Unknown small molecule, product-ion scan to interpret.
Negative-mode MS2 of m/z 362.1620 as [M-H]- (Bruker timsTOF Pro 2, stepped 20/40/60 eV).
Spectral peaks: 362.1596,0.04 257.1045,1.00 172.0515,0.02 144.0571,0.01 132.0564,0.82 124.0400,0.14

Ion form [M-H]-; neutral M computed as 362.1620 + 1.0073 = 363.1693.
Candidates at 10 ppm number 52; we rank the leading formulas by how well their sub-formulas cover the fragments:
C20H21N5O2 -0.7 ppm, 100%
C15H22ClN9 +1.7 ppm, 100%
C19H25NO6 +3.0 ppm, 100%
Tie-break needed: C20H21N5O2 = C15H22ClN9 on fragment coverage. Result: C20H21N5O2 (-0.7 ppm, RDBE 13).
Product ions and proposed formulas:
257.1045 C13H13N4O2-, loss of C7H7N
132.0564 C7H6N3-, loss of C13H14N2O2
124.0400 C6H6NO2-, loss of C14H14N4
Substructure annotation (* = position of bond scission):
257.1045 *n1c(NC(=O)CNC(=O)C2CC2)nc2ccccc21
132.0564 *Nc1nc2ccccc2n1*
124.0400 *C(=O)CNC(=O)C1CC1
The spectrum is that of 2-(cyclopropylformamido)-N-{1-[2-(pyridin-2-yl)ethyl]-1H-1,3-benzodiazol-2-yl}acetamide, C20H21N5O2, SMILES O=C(CNC(=O)C1CC1)Nc1nc2ccccc2n1CCc1ccccn1.
